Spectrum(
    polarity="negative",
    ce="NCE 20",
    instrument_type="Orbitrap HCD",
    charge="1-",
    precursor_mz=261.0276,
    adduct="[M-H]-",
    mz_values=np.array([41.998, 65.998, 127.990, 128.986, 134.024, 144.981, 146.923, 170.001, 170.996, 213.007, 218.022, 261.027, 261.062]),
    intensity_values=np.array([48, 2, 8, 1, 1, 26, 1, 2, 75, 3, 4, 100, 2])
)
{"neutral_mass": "262.0356", "formula": "C9H11ClN2O5", "smiles": "O=c1[nH]c(=O)n(C2CC(O)C(CO)O2)cc1Cl", "name": "5-Chloro-2'-deoxyuridine"}
